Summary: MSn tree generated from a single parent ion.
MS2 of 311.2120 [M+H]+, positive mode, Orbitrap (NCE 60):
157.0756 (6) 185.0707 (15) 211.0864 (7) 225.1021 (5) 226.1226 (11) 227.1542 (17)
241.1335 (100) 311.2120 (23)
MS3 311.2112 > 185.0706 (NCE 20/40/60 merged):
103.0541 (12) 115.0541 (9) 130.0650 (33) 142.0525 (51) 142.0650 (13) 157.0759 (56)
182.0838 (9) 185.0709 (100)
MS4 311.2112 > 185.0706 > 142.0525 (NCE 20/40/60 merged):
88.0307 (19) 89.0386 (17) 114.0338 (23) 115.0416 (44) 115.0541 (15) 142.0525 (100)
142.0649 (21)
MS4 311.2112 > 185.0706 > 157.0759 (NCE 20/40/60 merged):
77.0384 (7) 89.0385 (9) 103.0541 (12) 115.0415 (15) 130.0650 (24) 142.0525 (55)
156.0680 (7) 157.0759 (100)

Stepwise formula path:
C20H27N2O+ -(C9H18)-> C11H9N2O+ -(C2H3O)-> C9H6N2+
C20H27N2O+ -(C9H18)-> C11H9N2O+ -(CO)-> C10H9N2+
{"formula": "C20H26N2O", "class": "Quinolines and derivatives / Benzoquinolines", "smiles": "CCCCCNc1c2c(nc3ccccc13)CC(C)(C)CC2=O", "name": "3,3-dimethyl-9-(pentylamino)-3,4-dihydro-1(2H)-acridinone"}
